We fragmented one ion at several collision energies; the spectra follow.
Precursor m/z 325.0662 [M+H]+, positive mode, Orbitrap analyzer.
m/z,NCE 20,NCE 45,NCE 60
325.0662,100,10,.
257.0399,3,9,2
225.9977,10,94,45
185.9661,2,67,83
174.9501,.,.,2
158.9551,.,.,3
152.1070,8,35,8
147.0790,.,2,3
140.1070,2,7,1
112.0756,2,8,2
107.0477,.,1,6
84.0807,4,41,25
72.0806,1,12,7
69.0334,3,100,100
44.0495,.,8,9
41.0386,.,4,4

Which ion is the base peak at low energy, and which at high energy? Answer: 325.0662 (C13H18BrN4O+) and 69.0334 (C4H5O+), respectively.
Fragments: 225.9977 C8H9BrN3+; 185.9661 C5H5BrN3+; 152.1070 C9H14NO+; 84.0807 C5H10N+; 72.0806 C4H10N+; 69.0334 C4H5O+
Formula: C13H17BrN4O
Smiles: O=C(C1CC1)N(C)CC1CN(c2ncc(Br)cn2)C1
